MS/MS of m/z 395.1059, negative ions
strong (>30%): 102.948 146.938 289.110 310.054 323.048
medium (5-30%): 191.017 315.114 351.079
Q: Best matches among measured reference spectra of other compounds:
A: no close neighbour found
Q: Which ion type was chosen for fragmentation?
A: [M-H]-
Q: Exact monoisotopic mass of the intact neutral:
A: 396.1144
Q: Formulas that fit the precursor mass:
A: C21H20N2O4S (-3.0 ppm), C13H21FN4O7S (+4.2 ppm), C16H23F2O7P (-4.5 ppm), C16H18ClFN6O3 (+4.8 ppm); 96 CHNOPSFCl formulas within 5 ppm
Q: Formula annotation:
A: C21H20N2O4S
Q: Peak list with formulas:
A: 351.079 C19H15N2O3S-; 323.048 C17H11N2O3S-; 310.054 C17H12NO3S-; 191.017 C10H7O2S-
Q: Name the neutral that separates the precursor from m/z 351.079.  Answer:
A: C2H4O
Q: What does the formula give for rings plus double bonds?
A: 13
Q: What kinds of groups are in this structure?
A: lactam, methoxy, aniline nitrogen, sulfonamide, benzene ring
Q: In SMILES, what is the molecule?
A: COc1cc(NS(=O)(=O)c2ccc3ccccc3c2)ccc1N1CCCC1=O
Q: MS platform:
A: Orbitrap ID-X
Q: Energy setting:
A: 60% (normalized)
